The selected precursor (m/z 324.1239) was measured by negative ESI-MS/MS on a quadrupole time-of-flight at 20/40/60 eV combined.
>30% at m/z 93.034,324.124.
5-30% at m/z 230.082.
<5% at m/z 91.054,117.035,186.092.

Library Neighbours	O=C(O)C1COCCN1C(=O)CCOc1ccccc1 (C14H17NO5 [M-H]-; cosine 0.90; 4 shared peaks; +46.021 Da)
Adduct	[M-H]-
Formula	C19H19NO4
Fragments	230.082 C13H12NO3-; 93.034 C6H5O-
Smiles	O=C(O)c1cccc(CC(=O)N2CCC(Oc3ccccc3)C2)c1
Name	3-{2-oxo-2-[(3R)-3-phenoxypyrrolidin-1-yl]ethyl}benzoic acid
